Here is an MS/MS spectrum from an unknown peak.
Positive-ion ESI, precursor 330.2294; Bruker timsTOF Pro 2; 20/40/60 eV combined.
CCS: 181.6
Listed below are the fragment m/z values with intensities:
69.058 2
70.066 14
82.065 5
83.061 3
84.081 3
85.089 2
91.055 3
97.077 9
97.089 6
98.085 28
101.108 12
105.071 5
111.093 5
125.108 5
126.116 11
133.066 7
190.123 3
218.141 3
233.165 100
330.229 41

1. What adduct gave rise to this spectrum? [M+H]+
2. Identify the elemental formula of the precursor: C18H28N5O+
3. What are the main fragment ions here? 233.165 C14H21N2O+, 126.116 C7H14N2+, 101.108 C5H13N2+, 98.085 C5H10N2+, 70.066 C4H8N+
4. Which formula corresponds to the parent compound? C18H27N5O
5. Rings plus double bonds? 8
6. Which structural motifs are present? tertiary amine; benzene ring; piperazine
7. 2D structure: Cc1cccc(OCCN2CCN(Cc3nnc(C)n3C)CC2)c1
8. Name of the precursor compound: 1-[(4,5-dimethyl-4H-1,2,4-triazol-3-yl)methyl]-4-[2-(3-methylphenoxy)ethyl]piperazine
